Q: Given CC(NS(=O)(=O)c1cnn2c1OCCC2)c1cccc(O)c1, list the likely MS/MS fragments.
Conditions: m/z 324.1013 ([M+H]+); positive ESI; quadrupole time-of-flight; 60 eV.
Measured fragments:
ABUNDANT, > 30 %	95.024 [C4H3N2O+] 96.032 [C4H4N2O+] 77.038 [C6H5+] 124.063 [C6H8N2O+] 103.055 [C8H7+] 97.040 [C4H5N2O+] 91.054 [C7H7+] 146.986 [C3H3N2O3S+]
LESS ABUNDANT, 5–30 %	121.065 [C8H9O+] 70.029 99.019 116.050 [C8H6N+] 176.013 [C4H6N3O3S+] 93.070 [C7H9+] 68.013
Ion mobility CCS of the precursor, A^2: 167.9
